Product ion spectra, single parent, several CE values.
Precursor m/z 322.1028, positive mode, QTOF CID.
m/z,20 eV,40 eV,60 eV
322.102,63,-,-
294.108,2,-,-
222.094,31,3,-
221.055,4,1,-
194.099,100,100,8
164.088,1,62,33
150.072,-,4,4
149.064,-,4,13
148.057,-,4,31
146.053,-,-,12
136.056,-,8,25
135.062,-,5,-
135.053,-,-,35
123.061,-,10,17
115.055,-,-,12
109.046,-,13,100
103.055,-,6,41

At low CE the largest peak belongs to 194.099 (C11H13FNO+); by high CE, 109.046 (C7H6F+) is largest.
{"adduct": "[M+H]+", "fragments": "222.094 C12H13FNO2+; 194.099 C11H13FNO+; 164.088 C10H11FN+; 148.057 C9H7FN+; 146.053 C10H7F+; 136.056 C8H7FN+; 123.061 C8H8F+; 109.046 C7H6F+", "formula": "C15H16FN3O2S", "name": "2-[2-(2-fluorophenyl)morpholin-4-yl]-N-(1,3-thiazol-2-yl)acetamide", "smiles": "O=C(CN1CCOC(c2ccccc2F)C1)Nc1nccs1"}
